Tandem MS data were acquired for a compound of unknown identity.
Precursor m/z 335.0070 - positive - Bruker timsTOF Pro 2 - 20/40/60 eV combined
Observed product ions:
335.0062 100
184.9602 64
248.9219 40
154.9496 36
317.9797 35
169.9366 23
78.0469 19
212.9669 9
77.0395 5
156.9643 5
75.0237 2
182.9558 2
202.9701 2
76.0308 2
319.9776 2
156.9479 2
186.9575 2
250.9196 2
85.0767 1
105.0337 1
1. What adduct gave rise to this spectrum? [M+H]+
2. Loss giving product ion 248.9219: C4H10N2
3. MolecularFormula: C11H15BrN2O3S
4. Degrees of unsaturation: 5
5. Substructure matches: methoxy; primary amine; sulfonamide; benzene ring; pyrrolidine; aryl bromide
6. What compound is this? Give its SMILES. COc1cc(S(=O)(=O)N2CCC(N)C2)ccc1Br
